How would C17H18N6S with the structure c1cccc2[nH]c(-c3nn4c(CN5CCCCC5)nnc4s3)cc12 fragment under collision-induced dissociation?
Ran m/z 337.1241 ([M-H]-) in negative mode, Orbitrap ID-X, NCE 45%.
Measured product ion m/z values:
141.0452 100
155.0482 26
337.1234 15
253.0420 11
57.9752 6
196.0782 5
185.0168 2
